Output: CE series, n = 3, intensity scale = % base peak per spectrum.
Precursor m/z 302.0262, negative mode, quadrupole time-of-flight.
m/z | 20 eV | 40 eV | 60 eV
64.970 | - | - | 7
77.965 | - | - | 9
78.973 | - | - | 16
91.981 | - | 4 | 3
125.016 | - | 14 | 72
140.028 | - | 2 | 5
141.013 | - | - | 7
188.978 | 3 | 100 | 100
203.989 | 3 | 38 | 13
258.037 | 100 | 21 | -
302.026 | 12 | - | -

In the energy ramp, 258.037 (C11H13ClNO2S-) starts as the base peak and 188.978 (C7H6ClO2S-) ends as it.
{"adduct": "[M-H]-", "fragments": "258.037 C11H13ClNO2S-; 203.989 C7H7ClNO2S-; 188.978 C7H6ClO2S-; 125.016 C7H6Cl-; 78.973 HNO2S-", "formula": "C12H14ClNO4S", "smiles": "C1C(C(=O)O)CCN1S(=O)(=O)c1cccc(Cl)c1C"}
